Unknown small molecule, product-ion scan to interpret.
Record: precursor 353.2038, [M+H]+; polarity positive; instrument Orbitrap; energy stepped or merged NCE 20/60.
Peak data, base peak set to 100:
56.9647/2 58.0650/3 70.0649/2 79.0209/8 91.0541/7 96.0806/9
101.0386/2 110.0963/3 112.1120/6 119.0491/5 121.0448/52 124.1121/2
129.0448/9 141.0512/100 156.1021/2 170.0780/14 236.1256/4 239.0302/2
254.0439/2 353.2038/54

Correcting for [M+H]+, the parent compound comes out at 353.2038 - 1.0073 = 352.1965 Da.
Within 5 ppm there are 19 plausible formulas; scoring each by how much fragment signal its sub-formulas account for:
C14H32N4O2S2 -0.4 ppm, 66%
C19H26F2N2O2 +0.8 ppm, 94%
C12H26F2N8S -1.1 ppm, 64%
C13H28N4O7 +2.1 ppm, 62%
Assigning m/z 121.0448 as C8H6F+ works for C19H26F2N2O2; the same peak has no subformula in C14H32N4O2S2.
C19H26F2N2O2 (+0.8 ppm, RDBE 7) gives the best fit to the product ions.
Explained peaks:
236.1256 C14H16F2N+, loss of C5H11NO2
170.0780 C9H10F2N+, loss of C10H17NO2
141.0512 C8H7F2+, loss of C11H20N2O2
121.0448 C8H6F+, loss of C11H21FN2O2
119.0491 C8H7O+, loss of C11H20F2N2O
112.1120 C7H14N+, loss of C12H13F2NO2
96.0806 C6H10N+, loss of C13H17F2NO2
91.0541 C7H7+, loss of C12H20F2N2O2; benzyl/tropylium
Fragment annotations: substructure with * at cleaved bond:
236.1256 *CC1(*)CCN(CCc2cc(F)ccc2F)CC1
141.0512 *CCc1cc(F)ccc1F
Taken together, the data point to CCN1CC2(CCN(CCc3cc(F)ccc3F)CC2)OC(C)C1=O (C19H26F2N2O2).
